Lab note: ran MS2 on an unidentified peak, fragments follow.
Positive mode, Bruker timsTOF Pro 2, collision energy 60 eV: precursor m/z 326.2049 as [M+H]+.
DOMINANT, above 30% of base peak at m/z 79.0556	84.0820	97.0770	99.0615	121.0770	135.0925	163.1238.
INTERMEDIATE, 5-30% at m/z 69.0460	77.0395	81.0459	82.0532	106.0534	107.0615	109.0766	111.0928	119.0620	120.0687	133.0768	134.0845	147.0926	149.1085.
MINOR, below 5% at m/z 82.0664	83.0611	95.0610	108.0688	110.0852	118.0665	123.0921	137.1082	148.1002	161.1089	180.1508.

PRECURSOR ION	C17H26F2N3O+
DIAGNOSTIC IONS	84.0820 = tetrahydropyridinium (piperidine type)
FORMULA	C17H25F2N3O
RDBE	6
GROUPS	amide, piperidine, imidazole
SMILES	C1(C(=O)N2CCCCC2c2nccn2CC)CCCC(F)(F)C1
